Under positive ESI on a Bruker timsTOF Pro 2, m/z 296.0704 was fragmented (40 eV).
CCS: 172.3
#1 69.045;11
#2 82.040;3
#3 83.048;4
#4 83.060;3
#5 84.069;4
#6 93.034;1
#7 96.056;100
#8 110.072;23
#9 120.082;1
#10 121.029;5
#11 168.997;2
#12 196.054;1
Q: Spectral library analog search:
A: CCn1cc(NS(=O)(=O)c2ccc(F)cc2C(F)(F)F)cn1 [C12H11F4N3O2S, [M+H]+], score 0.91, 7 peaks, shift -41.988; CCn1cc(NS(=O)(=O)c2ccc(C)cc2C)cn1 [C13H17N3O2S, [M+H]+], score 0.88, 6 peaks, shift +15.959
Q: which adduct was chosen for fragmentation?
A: [M+H]+
Q: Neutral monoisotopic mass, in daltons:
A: 295.0627
Q: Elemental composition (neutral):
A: C12H13N3O4S
Q: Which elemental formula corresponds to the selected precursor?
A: C12H14N3O4S+
Q: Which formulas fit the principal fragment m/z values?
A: 121.029 C7H5O2+; 110.072 C5H8N3+; 96.056 C4H6N3+; 83.060 C4H7N2+; 69.045 C3H5N2+
Q: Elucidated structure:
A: CCn1cc(NS(=O)(=O)c2ccc(C(=O)O)cc2)cn1
